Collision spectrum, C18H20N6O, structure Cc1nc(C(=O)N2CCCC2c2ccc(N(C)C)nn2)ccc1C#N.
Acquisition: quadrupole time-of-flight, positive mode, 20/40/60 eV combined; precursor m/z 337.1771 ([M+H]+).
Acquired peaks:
- 117.049 | 9
- 118.057 | 13
- 131.061 | 9 "C8H7N2+"
- 132.073 | 18
- 133.078 | 20 "C8H9N2+"
- 161.095 | 22
- 176.119 | 99 "C10H14N3+"
- 337.178 | 100 "C18H21N6O+"
Collision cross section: 186.7
